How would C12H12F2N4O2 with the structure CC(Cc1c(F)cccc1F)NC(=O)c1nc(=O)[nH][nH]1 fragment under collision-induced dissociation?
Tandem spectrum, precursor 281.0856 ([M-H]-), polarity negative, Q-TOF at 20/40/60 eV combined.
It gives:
m/z (Th)    Relative %  label
===================================
84.021      10          C2H2N3O-
127.026     12          C3H3N4O2-
127.036     14          C7H5F2-
150.071     2           C9H9FN-
261.080     100         C12H10FN4O2-
281.086     40          C12H11F2N4O2-
Ion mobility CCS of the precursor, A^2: 165.8
